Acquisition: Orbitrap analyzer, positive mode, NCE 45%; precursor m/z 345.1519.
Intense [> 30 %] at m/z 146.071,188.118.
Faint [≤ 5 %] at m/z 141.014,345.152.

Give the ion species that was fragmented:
[M+H]+
Deduce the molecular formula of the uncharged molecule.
C18H18F2N4O
Major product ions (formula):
188.118 C11H14N3+; 146.071 C8H8N3+
Propose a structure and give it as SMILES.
CCCn1c(CCNC(=O)c2cc(F)cc(F)c2)nc2cccnc21
Name:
3,5-DIFLUORO-N-(2-{3-PROPYL-3H-IMIDAZO[4,5-B]PYRIDIN-2-YL}ETHYL)BENZAMIDE
